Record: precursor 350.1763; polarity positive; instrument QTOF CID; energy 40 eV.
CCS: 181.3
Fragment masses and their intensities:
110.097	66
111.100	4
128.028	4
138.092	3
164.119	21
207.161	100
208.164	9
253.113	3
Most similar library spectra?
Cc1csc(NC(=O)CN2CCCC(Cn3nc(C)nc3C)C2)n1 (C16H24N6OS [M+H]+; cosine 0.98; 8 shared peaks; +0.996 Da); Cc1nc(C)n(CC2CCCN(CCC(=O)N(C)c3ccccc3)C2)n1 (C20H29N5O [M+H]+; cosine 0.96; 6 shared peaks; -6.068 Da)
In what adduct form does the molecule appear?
[M+H]+
What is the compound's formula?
C15H23N7OS
Assign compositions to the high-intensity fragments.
207.161 C11H19N4+, 164.119 C9H14N3+, 128.028 C4H6N3S+, 110.097 C7H12N+
Functional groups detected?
amide; tertiary amine; piperidine
Compound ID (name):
2-{3-[(3,5-dimethyl-1H-1,2,4-triazol-1-yl)methyl]piperidin-1-yl}-N-(5-methyl-1,3,4-thiadiazol-2-yl)acetamide
What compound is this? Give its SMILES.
Cc1nc(C)n(CC2CCCN(CC(=O)Nc3nnc(C)s3)C2)n1
